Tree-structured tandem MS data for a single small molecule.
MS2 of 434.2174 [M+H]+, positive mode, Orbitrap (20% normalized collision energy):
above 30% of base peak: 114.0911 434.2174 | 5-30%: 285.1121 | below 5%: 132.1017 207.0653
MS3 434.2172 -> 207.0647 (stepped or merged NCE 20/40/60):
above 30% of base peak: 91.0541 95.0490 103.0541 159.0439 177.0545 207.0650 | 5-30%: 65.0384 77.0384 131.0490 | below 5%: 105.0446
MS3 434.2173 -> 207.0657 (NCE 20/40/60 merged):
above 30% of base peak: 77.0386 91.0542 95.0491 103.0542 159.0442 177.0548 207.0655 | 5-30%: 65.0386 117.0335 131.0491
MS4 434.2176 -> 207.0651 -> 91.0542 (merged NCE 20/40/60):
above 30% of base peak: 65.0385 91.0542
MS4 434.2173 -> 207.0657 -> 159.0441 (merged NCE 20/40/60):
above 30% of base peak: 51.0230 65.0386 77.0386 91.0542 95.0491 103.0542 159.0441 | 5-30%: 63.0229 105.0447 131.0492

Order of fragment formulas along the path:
C23H32NO7+ -(C12H21NO3)-> C11H11O4+ -(C4H4O4)-> C7H7+
C23H32NO7+ -(C12H21NO3)-> C11H11O4+ -(CH4O2)-> C10H7O2+
- Which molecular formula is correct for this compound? C23H31NO7
- Is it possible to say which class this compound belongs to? Organoheterocyclic compounds > Isocoumarans > Isobenzofuranones
- Propose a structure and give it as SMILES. CC(=CCc1c(O)c2c(c(C)c1OC)COC2=O)CCC(=O)OCCN1CCOCC1
- Chemical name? mycophenolate mofetil
